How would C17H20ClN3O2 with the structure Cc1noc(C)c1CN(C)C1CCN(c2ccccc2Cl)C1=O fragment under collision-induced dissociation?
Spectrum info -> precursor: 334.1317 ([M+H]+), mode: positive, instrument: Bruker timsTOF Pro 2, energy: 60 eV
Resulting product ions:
+++, over 30%: 140.0270
++, 5 to 30%: 68.0510; 77.0401; 110.0607; 138.0113
+, up to 5%: 104.0503; 105.0576; 111.0003
Ion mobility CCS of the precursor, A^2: 178.8
